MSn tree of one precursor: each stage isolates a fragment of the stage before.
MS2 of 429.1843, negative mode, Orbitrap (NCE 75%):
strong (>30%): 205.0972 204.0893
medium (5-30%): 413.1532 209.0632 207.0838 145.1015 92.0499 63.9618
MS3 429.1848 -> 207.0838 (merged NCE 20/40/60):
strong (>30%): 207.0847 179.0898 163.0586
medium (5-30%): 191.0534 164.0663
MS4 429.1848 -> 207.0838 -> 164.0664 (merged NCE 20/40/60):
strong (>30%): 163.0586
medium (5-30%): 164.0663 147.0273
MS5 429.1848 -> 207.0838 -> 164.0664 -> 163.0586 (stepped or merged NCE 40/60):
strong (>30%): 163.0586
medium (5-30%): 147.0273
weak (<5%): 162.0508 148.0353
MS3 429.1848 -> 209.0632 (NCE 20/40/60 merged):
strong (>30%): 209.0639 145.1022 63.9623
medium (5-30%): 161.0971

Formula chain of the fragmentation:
C23H29N2O4S- -(C11H14N2O3)-> C12H15OS- -(C2H3O)-> C10H12S- -(H)-> C10H11S-
C23H29N2O4S- -(C12H16N2O2)-> C11H13O2S-
Adduct	[M-H]-
Formula	C23H30N2O4S
Smiles	Cc1cc(C(C)(C)C)cc(S(=O)(=O)Nc2ccc(C(=O)N3CCOCC3)cc2)c1C
